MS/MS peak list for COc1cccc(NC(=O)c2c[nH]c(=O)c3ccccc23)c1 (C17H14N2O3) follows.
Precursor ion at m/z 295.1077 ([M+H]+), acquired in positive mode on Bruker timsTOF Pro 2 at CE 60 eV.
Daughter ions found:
63.0234	2 C5H3+
77.0391	9 C6H5+
80.0496	11 C5H6N+
81.0577	17 C5H7N+
89.0389	100 C7H5+
92.0259	7 C6H4O+
92.0502	14 C6H6N+
93.0577	23 C6H7N+
101.0397	4
107.0495	2 C7H7O+
109.0530	20 C6H7NO+
116.0504	21 C8H6N+
117.0339	9
124.0767	22 C7H10NO+
127.0406	3
128.0460	3
128.0507	14 C9H6N+
144.0450	36 C9H6NO+
172.0405	13 C10H6NO2+
